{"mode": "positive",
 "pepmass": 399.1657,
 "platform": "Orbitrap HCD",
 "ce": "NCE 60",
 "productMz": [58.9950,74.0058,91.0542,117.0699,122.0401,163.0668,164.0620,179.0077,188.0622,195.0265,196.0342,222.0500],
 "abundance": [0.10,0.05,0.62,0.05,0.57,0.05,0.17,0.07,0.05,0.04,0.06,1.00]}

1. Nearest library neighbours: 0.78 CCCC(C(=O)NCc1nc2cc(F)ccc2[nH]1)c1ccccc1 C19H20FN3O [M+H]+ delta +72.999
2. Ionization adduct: [M+H]+
3. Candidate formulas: C20H30O4S2 (-0.3 ppm), C21H23FN4OS (+1.9 ppm), C13H19FN10O4 (+2.4 ppm); 61 CHNOPSFCl formulas within 5 ppm
4. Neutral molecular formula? C21H23FN4OS
5. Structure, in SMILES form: CC(CCc1ccccc1)NC(=O)C(C)Sc1n[nH]c(-c2ccccc2F)n1
